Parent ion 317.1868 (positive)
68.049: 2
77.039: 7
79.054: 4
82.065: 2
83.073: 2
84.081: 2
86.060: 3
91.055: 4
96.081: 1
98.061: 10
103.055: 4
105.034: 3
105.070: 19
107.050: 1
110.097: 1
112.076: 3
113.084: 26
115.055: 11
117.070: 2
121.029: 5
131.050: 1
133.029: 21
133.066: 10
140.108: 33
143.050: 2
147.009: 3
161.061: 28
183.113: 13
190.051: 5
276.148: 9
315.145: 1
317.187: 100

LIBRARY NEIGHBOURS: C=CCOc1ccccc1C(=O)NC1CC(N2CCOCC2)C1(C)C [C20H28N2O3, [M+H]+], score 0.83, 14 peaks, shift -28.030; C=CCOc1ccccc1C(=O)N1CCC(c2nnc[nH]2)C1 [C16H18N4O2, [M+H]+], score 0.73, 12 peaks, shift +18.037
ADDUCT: [M+H]+
CANDIDATE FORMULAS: C18H24N2O3 (+2.6 ppm), C8H25FN8O2S (-3.2 ppm), C8H22F2N8O3 (+3.9 ppm), C13H24F4N2O2 (+6.7 ppm); 24 CHNOPSFCl formulas within 10 ppm
FORMULA: C18H24N2O3
PRECURSOR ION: C18H25N2O3+
SMILES: C=CCOc1ccccc1C(=O)NC1CC(N2CCOCC2)C1
NAME: N-[3-(morpholin-4-yl)cyclobutyl]-2-(prop-2-en-1-yloxy)benzamide
INSTRUMENT: Bruker timsTOF Pro 2
COLLISION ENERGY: 20/40/60 eV combined
CCS: 177.3
